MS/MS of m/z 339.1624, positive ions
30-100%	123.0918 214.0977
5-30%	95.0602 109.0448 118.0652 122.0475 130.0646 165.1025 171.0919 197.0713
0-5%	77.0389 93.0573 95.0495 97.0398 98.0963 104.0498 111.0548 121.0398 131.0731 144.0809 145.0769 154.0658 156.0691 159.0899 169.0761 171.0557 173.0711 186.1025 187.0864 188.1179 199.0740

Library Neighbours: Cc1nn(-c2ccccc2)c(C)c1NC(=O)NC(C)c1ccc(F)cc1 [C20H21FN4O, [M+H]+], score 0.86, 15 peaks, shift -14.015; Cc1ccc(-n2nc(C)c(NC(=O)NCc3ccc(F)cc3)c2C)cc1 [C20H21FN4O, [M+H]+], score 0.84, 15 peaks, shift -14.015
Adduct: [M+H]+
Neutral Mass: 338.1543
Formula: C19H19FN4O
Precursor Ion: C19H20FN4O+
Fragments: 214.0977 C12H12N3O+; 171.0919 C11H11N2+; 123.0918 C7H11N2+; 118.0652 C8H8N+; 109.0448 C7H6F+
Smiles: Cc1nn(-c2ccccc2)c(C)c1NC(=O)NCc1ccc(F)cc1
Name: 3-(3,5-dimethyl-1-phenyl-1H-pyrazol-4-yl)-1-[(4-fluorophenyl)methyl]urea
Instrument: Bruker timsTOF Pro 2
Collision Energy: 40 eV
Ccs: 186.6
